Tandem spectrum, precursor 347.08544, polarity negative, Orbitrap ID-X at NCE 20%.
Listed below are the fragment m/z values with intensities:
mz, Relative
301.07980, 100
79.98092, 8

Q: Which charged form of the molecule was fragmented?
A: [M+HCOO]-
Q: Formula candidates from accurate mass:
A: C11H18N4O2S2 (+0.4 ppm), C10H14N4O7 (+3.3 ppm), C13H16ClF5 (+3.9 ppm), C8H16F2N4O4S (+4.0 ppm), C10H22O6S2 (+4.8 ppm); 27 CHNOPSFCl formulas within 5 ppm
Q: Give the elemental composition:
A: C11H18N4O2S2
Q: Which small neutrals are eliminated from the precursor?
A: CH2O2 (formic acid from the adduct) to 301.07980
Q: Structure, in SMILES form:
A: NS(=O)(=O)CC1CCCN(c2nc(C3CC3)ns2)C1
Q: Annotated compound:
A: [1-(3-cyclopropyl-1,2,4-thiadiazol-5-yl)piperidin-3-yl]methanesulfonamide
